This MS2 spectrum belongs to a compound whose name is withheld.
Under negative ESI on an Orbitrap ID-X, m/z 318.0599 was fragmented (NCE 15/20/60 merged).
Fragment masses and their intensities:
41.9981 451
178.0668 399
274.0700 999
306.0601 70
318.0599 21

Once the [M-H]- adduct is accounted for, M = 318.0599 + 1.0073 = 319.0672 Da.
Taking C16H14FNO3S from the 34 candidates at 5 ppm (-2.1 ppm error, RDBE 10).
Explaining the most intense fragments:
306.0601 C15H13FNO3S-, loss of C
274.0700 C15H13FNOS-, loss of carbon dioxide (CO2)
41.9981 CNO-, loss of C15H13FO2S; cyanate
The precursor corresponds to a C16H14FNO3S species with structure O=C(O)c1ccc(CNC(=O)C2CC2c2ccc(F)cc2)s1.
